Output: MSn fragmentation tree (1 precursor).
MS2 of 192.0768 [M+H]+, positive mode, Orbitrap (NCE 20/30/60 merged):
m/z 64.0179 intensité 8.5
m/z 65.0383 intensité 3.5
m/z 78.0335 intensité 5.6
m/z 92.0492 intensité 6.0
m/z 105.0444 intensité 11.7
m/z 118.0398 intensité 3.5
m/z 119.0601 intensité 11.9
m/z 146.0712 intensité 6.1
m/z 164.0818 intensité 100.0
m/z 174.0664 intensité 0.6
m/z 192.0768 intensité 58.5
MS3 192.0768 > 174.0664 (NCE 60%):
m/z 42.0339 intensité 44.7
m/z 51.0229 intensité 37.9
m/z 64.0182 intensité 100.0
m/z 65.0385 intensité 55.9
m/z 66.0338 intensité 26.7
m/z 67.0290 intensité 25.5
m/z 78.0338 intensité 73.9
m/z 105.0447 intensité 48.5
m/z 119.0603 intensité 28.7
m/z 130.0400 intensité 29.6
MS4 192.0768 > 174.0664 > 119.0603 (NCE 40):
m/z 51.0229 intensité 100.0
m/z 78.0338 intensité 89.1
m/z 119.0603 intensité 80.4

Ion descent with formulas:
C9H10N3O2+ -(H2O)-> C9H8N3O+ -(C2HNO)-> C7H7N2+
1. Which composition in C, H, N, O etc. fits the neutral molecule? C9H9N3O2
2. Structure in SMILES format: c12nc(C(=O)O)ccc1c(C)nn2C
